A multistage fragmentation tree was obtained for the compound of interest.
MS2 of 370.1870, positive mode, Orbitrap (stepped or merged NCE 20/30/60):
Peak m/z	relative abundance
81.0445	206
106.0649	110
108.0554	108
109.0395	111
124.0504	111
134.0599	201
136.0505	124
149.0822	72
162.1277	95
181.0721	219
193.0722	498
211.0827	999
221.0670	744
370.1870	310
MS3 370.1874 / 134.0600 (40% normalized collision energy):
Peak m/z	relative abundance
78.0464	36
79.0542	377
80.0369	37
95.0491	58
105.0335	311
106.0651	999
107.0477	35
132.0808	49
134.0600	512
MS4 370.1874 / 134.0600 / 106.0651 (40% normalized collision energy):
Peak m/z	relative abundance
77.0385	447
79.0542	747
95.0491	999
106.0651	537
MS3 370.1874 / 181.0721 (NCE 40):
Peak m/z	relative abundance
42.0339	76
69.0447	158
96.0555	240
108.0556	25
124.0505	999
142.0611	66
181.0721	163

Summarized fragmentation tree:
C19H24N5O3+, minus C11H16N4O2 gives C8H8NO+, minus CO gives C7H8N+
C19H24N5O3+, minus C12H15NO gives C7H9N4O2+
{"adduct": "[M+H]+", "formula": "C19H23N5O3", "smiles": "CCC(C)c1ccc(NC(=O)Cn2cnc3c2c(=O)n(C)c(=O)n3C)cc1"}
